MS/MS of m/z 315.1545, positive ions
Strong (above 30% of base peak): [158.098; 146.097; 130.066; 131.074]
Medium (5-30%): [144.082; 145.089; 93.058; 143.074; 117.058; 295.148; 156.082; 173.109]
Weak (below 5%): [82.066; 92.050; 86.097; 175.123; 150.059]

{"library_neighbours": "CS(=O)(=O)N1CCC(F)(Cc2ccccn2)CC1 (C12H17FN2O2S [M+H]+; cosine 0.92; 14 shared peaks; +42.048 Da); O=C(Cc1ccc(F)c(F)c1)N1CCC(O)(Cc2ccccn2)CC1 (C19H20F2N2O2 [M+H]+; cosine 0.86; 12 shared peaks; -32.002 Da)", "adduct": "[M+H]+", "formula": "C15H23FN2O2S", "smiles": "CC(C)CS(=O)(=O)N1CCC(F)(Cc2ccccn2)CC1", "instrument": "Bruker timsTOF Pro 2", "collision_energy": "40 eV"}
